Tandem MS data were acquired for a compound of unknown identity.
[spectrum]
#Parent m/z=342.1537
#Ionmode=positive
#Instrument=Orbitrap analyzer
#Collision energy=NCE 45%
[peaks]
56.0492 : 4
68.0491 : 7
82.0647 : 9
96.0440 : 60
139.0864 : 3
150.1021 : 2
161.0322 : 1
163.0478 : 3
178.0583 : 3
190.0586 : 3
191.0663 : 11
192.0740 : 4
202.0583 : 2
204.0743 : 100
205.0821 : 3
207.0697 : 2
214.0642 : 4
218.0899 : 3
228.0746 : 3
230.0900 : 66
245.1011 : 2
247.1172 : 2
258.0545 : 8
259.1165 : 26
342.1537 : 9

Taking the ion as [M+H]+, the neutral mass is 342.1537 - 1.0073 = 341.1464 Da.
formula_candidates=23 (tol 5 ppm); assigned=C15H18F3N5O; error=+0.2 ppm; rdbe=8
Explaining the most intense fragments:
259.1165 C11H14F3N4+, loss of C4H5NO
230.0900 C10H11F3N3+, loss of C5H8N2O
204.0743 C8H9F3N3+, loss of C7H10N2O
192.0740 C7H9F3N3+, loss of C8H10N2O
96.0440 C5H6NO+, loss of C10H13F3N4
82.0647 C5H8N+, loss of C10H11F3N4O
68.0491 C4H6N+, loss of C11H13F3N4O
Fragment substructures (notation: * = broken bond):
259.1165 *CN1CCN(c2cc(C(F)(F)F)nc(C)n2)CC1
230.0900 *CCN(CC*)c1cc(C(F)(F)F)nc(C)n1
96.0440 *Cc1cc(C)no1
Annotation: Cc1cc(CN2CCN(c3cc(C(F)(F)F)nc(C)n3)CC2)on1, C15H18F3N5O
